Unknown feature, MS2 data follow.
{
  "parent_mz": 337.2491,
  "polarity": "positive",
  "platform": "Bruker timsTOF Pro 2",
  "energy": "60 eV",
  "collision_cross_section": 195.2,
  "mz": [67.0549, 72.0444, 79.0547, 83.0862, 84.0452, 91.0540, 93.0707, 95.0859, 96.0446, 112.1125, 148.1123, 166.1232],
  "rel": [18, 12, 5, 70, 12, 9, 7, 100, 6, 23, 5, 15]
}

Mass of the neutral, [M+H]+ basis: 337.2491 - 1.0073 = 336.2418 Da
16 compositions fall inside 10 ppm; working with C19H32N2O3 (+1.6 ppm; RDBE 5).
Subformula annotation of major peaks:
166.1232 C10H16NO+, loss of C9H17NO2
112.1125 C7H14N+, loss of C12H19NO3
95.0859 C7H11+, loss of C12H22N2O3
84.0452 C4H6NO+, loss of C15H27NO2
83.0862 C6H11+, loss of C13H22N2O3
72.0444 C3H6NO+, loss of C16H27NO2
67.0549 C5H7+, loss of C14H26N2O3
Best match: C1(C(=O)NCC2(OC)CCCCC2)CN(C(=O)C2CCCCC2)C1 [C19H32N2O3]
